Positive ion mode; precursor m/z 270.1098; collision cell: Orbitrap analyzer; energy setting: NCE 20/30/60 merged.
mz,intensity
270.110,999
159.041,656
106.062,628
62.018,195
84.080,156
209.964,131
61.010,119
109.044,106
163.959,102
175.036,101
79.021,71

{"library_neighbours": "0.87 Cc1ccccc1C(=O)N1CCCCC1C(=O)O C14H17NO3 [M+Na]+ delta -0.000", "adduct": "[M+Na]+", "neutral_mass": "247.1208", "formula": "C14H17NO3", "fragments": "106.062 C5H9NNa+, 84.080 C5H10N+", "diagnostic_ions": "84.080 = tetrahydropyridinium (piperidine type)", "smiles": "Cc1cccc(C(=O)N2CCCCC2C(=O)O)c1", "name": "1-(3-METHYLBENZOYL)PIPERIDINE-2-CARBOXYLIC ACID"}
